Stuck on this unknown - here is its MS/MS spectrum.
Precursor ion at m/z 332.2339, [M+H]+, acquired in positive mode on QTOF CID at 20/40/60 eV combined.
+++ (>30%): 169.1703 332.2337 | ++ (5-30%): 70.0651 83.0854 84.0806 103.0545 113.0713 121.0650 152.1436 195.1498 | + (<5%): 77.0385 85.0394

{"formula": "C19H29N3O2", "rdbe": "7", "groups": "alcohol, tertiary amine, urea, benzene ring, pyrrolidine", "smiles": "O=C(NC1CCN(CC2CCCC2)C1)NC(CO)c1ccccc1"}
